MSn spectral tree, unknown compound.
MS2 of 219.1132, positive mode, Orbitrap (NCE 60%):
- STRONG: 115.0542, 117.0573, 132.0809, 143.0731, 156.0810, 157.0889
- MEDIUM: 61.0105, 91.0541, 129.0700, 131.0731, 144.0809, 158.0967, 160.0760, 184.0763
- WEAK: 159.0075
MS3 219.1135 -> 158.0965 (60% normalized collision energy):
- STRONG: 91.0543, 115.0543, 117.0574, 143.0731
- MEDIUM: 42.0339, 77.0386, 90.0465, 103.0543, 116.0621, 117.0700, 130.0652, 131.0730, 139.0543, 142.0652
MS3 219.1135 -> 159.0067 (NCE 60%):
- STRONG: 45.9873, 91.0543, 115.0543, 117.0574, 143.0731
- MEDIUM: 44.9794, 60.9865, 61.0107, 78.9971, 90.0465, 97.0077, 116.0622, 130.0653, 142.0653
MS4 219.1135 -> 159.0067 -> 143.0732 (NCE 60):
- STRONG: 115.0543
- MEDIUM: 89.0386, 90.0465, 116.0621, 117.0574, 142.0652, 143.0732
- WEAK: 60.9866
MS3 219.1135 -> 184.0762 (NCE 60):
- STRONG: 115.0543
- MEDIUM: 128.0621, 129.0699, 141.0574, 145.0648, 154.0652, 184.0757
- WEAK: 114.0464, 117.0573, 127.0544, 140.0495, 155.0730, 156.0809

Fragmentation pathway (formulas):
C12H15N2O2+ -(CH3NO2)-> C11H12N+
C12H15N2O2+ -(H5NO)-> C12H10NO+
1. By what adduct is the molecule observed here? [M+H]+
2. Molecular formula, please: C12H14N2O2
3. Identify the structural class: Indoles and derivatives / Indolyl carboxylic acids and derivatives
4. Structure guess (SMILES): Cn1cc(CC(N)C(=O)O)c2ccccc21
5. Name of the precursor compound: 1-Methyl-L-tryptophan
